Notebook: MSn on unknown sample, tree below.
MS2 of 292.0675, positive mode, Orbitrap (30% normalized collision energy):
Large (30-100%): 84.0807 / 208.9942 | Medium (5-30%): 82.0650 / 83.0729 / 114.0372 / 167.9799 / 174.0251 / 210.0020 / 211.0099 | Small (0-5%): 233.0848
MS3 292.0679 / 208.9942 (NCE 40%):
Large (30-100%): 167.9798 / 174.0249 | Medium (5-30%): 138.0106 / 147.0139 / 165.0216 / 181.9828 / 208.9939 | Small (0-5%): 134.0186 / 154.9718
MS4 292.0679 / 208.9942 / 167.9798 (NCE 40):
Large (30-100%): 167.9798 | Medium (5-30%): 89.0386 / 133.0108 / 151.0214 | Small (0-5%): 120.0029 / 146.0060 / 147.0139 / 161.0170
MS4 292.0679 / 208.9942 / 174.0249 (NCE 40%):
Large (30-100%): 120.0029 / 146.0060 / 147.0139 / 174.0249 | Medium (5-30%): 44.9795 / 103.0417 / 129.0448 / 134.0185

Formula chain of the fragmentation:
C14H15ClN3S+, minus C5H9N gives C9H6ClN2S+, minus CHN2 gives C8H5ClS+
C14H15ClN3S+, minus C5H9N gives C9H6ClN2S+, minus Cl gives C9H6N2S+
Precursor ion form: [M+H]+
Composition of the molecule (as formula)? C14H14ClN3S
What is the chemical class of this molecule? Azoles / Thiazoles
Propose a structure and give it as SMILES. Clc1ccc(-c2csc(NN=C3CCCC3)n2)cc1
What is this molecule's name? CPTH2
